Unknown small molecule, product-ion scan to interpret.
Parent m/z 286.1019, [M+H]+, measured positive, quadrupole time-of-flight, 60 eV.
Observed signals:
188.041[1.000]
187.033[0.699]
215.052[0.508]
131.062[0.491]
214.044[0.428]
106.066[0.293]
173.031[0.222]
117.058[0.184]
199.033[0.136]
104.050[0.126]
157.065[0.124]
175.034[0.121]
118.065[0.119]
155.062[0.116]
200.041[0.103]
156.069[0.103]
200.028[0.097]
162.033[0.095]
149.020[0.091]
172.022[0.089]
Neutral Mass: 285.0936
Precursor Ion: C15H16N3OS+
Fragments: 214.044 C11H8N3S+, 199.033 C11H7N2S+, 117.058 C8H7N+
Formula: C15H15N3OS
Rdbe: 10
Groups: amide; benzene ring; imidazole; thiazole
Smiles: CC(C)C(=O)Nc1ccc(-c2cn3ccsc3n2)cc1
Name: N-(4-{imidazo[2,1-b][1,3]thiazol-6-yl}phenyl)-2-methylpropanamide
